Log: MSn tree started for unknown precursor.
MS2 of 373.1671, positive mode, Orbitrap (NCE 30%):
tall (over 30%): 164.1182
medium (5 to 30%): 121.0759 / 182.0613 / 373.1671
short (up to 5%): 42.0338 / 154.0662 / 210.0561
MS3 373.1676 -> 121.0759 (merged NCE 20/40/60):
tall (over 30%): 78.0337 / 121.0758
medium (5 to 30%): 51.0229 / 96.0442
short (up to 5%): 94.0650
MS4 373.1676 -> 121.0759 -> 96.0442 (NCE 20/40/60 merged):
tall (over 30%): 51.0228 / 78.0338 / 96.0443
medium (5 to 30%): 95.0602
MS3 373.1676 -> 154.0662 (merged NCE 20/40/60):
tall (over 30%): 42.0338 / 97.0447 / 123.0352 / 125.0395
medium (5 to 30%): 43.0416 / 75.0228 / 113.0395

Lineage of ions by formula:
C19H22FN4O3+ -(C12H13FN2O3)-> C7H9N2+
C19H22FN4O3+ -(C11H13N3O2)-> C8H9FNO+
adduct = [M+H]+
formula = C19H21FN4O3
smiles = O=C(COc1ccc(F)cc1)NCC(=O)N1CCN(c2ccccn2)CC1
name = 2-(4-FLUOROPHENOXY)-N-{2-OXO-2-[4-(PYRIDIN-2-YL)PIPERAZIN-1-YL]ETHYL}ACETAMIDE
